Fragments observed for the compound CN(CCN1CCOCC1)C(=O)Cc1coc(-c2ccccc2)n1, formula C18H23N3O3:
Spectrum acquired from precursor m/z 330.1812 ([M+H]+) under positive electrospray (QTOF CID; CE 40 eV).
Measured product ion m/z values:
103.054:8 105.034:5 112.076:6[C6H10NO+] 114.092:7[C6H12NO+] 122.061:4[C7H8NO+] 130.065:4[C9H8N+] 138.079:2[C7H10N2O+] 140.071:29[C7H10NO2+] 158.061:4[C10H8NO+] 186.056:19[C11H8NO2+] 216.103:4 243.114:100[C14H15N2O2+]
CCS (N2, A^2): 172.5
